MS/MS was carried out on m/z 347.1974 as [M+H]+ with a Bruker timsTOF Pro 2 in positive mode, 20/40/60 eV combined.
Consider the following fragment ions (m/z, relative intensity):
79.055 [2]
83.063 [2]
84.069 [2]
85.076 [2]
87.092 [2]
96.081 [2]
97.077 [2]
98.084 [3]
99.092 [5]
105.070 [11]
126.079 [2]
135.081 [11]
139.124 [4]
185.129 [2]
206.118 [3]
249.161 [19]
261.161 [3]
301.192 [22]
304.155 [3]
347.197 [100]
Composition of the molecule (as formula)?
C19H26N2O4
Deduced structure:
Cc1cc(C)cc(OCC(=O)N2CCN(C(C(=O)O)C3CC3)CC2)c1
